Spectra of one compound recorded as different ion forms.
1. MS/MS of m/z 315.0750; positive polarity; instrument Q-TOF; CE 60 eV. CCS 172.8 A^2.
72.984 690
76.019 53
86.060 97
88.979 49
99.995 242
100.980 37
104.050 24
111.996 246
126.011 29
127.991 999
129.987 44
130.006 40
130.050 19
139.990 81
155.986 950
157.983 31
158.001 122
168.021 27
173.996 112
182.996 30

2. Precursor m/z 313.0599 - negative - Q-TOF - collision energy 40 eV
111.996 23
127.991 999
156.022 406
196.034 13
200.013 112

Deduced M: 314.0677 from 315.0750 as [M+H]+, 314.0672 from 313.0599 as [M-H]-.
- Determine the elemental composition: C13H15ClN2O5
- Fragment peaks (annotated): from the [M-H]- precursor, 156.022 C7H7ClNO-, 127.991 C5H3ClNO-
- Compound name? 4-(5-chloro-6-ethoxypyridine-3-carbonyl)morpholine-3-carboxylic acid
- In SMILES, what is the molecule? CCOc1ncc(C(=O)N2CCOCC2C(=O)O)cc1Cl
